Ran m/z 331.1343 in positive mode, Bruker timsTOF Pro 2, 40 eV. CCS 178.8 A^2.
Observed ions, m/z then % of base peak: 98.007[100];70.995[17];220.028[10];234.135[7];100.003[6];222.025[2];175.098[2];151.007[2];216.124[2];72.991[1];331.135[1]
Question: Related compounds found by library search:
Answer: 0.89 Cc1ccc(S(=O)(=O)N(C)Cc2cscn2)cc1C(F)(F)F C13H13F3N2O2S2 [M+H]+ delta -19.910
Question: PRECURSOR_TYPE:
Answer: [M+H]+
Question: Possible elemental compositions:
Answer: C12H27O6PS (+1.3 ppm), C15H18N6OS (+2.3 ppm), C9H23ClN6O3S (+8.9 ppm); 61 CHNOPSFCl formulas within 10 ppm
Question: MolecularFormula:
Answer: C15H18N6OS
Question: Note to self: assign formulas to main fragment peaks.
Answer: 234.135 C11H16N5O+, 98.007 C4H4NS+
Question: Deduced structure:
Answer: CN(Cc1cscn1)C(=O)c1cc(C(C)(C)C)n2ncnc2n1
Question: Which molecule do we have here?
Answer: 7-tert-butyl-N-methyl-N-[(1,3-thiazol-4-yl)methyl]-[1,2,4]triazolo[1,5-a]pyrimidine-5-carboxamide
